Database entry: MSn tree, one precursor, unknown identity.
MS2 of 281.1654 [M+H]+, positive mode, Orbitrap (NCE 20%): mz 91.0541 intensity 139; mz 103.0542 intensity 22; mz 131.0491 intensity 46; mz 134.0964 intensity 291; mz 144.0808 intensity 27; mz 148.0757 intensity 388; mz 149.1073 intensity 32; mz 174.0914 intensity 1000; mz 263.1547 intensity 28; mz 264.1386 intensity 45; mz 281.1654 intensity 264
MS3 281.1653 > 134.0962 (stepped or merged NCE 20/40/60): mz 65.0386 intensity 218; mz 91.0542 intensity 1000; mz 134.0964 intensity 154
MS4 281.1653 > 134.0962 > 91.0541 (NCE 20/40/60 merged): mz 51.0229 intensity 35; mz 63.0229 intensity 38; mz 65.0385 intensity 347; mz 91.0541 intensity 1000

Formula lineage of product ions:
C18H21N2O+ -(C9H9NO)-> C9H12N+ -(C2H5N)-> C7H7+
Which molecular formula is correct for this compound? C18H20N2O. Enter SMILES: c1cccc(CN(CCN)C(=O)C2Cc3ccccc32)c1.
